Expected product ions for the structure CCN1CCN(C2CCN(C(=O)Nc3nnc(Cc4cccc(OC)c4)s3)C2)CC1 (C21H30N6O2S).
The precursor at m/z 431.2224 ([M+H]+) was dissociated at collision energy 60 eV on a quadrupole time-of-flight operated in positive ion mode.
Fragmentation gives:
Large: m/z 111.0924 112.1002 115.1239 121.0656 156.1509 184.1819 248.0496
Medium: m/z 84.0813 97.0766 113.1080 127.1112 127.1240 139.1243 139.9926 147.0690 155.1552
Collision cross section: 200.0
